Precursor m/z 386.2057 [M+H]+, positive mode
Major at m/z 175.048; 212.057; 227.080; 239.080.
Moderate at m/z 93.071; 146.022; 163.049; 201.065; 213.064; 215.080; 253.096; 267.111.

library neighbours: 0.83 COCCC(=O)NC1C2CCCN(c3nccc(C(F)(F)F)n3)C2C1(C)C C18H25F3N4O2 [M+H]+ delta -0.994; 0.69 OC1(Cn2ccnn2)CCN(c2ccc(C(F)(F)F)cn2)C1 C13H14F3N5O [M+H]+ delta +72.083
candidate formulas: C19H26F3N3O2 (+1.8 ppm), C12H29FN7O4P (-4.8 ppm), C16H35NO5S2 (+7.2 ppm); 62 CHNOPSFCl formulas within 10 ppm
formula: C19H26F3N3O2
smiles: COCCC(=O)NC1C2CCCN(c3ccc(C(F)(F)F)cn3)C2C1(C)C
instrument: Bruker timsTOF Pro 2
collision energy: 60 eV
ccs: 187.2
